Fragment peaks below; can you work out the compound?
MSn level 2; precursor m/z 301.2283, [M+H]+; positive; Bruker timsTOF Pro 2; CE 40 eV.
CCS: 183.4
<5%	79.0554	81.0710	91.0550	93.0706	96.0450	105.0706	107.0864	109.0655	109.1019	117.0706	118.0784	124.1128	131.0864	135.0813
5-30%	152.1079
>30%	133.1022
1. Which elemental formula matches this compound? C19H28N2O
2. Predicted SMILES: C1(CC(=O)NCc2c(C)cc(C)cc2C)CC2CCC(C1)N2
